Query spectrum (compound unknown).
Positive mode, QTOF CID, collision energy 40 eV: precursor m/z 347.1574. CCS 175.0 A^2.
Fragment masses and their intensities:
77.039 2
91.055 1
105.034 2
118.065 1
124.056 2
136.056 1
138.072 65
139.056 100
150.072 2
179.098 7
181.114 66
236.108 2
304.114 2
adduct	[M+H]+
formula	C19H20F2N2O2
smiles	COc1ccc(CC(=O)N2CCN(c3ccccc3F)CC2)cc1F
name	2-(3-fluoro-4-methoxyphenyl)-1-[4-(2-fluorophenyl)piperazin-1-yl]ethan-1-one
